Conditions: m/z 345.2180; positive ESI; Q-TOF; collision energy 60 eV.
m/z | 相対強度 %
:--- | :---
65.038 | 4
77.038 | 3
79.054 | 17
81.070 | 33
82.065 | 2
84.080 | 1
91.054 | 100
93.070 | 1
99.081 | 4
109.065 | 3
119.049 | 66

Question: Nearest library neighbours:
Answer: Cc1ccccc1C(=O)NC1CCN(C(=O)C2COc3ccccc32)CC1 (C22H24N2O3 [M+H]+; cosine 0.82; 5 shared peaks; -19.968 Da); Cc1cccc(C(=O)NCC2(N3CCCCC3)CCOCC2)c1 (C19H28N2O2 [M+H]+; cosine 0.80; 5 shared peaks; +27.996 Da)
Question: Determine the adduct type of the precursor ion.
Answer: [M+H]+
Question: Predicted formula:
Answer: C20H28N2O3
Question: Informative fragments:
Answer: 77.038 = phenyl
Question: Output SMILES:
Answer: Cc1ccccc1C(=O)NC1CCN(C(=O)C2(O)CCCCC2)CC1
Question: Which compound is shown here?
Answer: N-[1-(1-hydroxycyclohexanecarbonyl)piperidin-4-yl]-2-methylbenzamide
